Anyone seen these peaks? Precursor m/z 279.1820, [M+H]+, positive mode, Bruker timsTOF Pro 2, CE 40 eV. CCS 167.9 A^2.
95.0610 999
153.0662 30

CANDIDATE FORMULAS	C14H22N4O2 (+1.6 ppm), C11H23FN4O3 (-2.5 ppm), C13H27ClN2O2 (-5.0 ppm); 7 CHNOPSFCl formulas within 10 ppm
FORMULA	C14H22N4O2
GROUPS	amide, primary amine, pyrrolidine, imidazole
SMILES	Cn1ccnc1COCC(=O)N1CC(N)C2(CCC2)C1
